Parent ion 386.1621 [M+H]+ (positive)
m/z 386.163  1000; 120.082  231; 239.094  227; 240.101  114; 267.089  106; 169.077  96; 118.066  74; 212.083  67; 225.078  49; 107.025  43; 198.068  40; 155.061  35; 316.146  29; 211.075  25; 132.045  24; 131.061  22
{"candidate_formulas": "C15H25F2NO8 (0.0 ppm), C22H19N5O2 (+2.5 ppm), C15H32NO4PS2 (+9.8 ppm); 87 CHNOPSFCl formulas within 10 ppm", "formula": "C22H19N5O2", "smiles": "Cc1noc2ncnc(Nc3ccc(CC(=O)N4CCc5ccccc54)cc3)c12", "instrument": "Bruker timsTOF Pro 2", "collision_energy": "20/40/60 eV combined", "ccs": "202.8"}
